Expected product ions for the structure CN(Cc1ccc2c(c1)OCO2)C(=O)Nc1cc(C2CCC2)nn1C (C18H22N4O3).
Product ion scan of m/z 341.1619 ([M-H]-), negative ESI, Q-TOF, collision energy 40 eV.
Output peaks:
abundant (>30%): [91.019 [C6H3O-], 121.030 [C7H5O2-], 148.051 [C7H6N3O-], 313.132 [C16H17N4O3-]]
less abundant (5-30%): [122.074 [C6H8N3-], 133.028 [C8H5O2-], 134.061 [C8H8NO-], 148.041 [C8H6NO2-], 162.056 [C9H8NO2-], 164.071 [C9H10NO2-]]
low abundance (<5%): [107.053, 118.030 [C7H4NO-], 120.046 [C7H6NO-], 132.045 [C8H6NO-], 146.058, 149.050, 150.066 [C7H8N3O-], 150.104 [C8H12N3-], 176.085 [C9H10N3O-]]
CCS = 194.3
